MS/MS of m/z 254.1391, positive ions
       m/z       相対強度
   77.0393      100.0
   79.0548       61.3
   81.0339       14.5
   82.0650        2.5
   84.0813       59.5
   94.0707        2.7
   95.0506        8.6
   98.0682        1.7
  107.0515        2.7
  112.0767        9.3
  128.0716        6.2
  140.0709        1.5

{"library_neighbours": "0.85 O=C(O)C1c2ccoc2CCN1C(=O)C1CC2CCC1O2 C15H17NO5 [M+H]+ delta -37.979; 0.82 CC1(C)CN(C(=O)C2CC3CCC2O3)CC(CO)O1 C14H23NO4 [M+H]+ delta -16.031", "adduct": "[M+H]+", "neutral_mass": "253.1314", "formula": "C13H19NO4", "diagnostic_ions": "84.0813 = tetrahydropyridinium (piperidine type)", "smiles": "O=C(O)C1CCCN(C(=O)C2CC3CCC2O3)C1", "instrument": "Bruker timsTOF Pro 2", "collision_energy": "60 eV", "ccs": "153.0"}
